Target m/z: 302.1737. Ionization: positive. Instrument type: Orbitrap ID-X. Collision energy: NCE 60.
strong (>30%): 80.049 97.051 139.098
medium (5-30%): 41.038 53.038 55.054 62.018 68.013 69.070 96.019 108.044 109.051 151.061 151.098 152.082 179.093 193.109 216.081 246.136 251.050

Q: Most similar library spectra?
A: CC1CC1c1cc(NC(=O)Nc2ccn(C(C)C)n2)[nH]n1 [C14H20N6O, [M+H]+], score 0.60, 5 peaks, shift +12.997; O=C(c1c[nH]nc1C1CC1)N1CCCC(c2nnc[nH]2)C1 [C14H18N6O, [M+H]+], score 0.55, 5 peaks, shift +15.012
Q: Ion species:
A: [M+H]+
Q: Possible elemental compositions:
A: C12H24N5O2P (-1.1 ppm), C8H21F2N7O3 (-3.2 ppm), C14H19N7O (+4.4 ppm), C18H23NO3 (-4.5 ppm), C9H25FN5O3P (-4.9 ppm); 10 CHNOPSFCl formulas within 5 ppm
Q: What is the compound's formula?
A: C14H19N7O
Q: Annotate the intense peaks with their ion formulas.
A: 151.098 C7H11N4+; 139.098 C6H11N4+; 97.051 C3H5N4+; 80.049 C5H6N+; 69.070 C5H9+
Q: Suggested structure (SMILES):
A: n1cnc2n1CC(C)CN2C(=O)c1cn(CC2CCC2)nn1
